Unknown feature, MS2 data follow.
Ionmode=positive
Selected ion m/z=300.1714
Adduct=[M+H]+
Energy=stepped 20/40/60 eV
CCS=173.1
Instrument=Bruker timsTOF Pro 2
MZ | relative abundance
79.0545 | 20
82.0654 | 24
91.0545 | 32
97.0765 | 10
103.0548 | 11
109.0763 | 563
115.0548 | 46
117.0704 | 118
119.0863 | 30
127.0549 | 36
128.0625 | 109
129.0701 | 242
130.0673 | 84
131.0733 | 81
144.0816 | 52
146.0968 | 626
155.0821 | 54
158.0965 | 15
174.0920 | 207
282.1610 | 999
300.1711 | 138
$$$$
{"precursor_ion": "C17H22N3O2+", "formula": "C17H21N3O2", "rdbe": "9", "groups": "amide, alcohol, benzene ring, pyrazole", "smiles": "Cc1cc(C)n(CC(=O)N2CCc3ccccc3C2CO)n1"}
